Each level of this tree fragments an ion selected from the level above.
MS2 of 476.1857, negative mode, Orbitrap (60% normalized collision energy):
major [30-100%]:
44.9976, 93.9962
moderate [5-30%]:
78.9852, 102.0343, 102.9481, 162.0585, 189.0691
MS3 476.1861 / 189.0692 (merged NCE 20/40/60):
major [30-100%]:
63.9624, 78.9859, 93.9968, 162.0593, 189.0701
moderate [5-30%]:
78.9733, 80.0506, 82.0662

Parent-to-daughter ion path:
C23H30N3O6S-, minus C16H17NO4 gives C7H13N2O2S-
Q: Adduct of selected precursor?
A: [M+HCOO]-
Q: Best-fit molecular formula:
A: C22H29N3O4S
Q: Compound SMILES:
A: COC1(CNC(=O)NC(c2ccccc2)c2ccccc2)CCN(S(C)(=O)=O)CC1
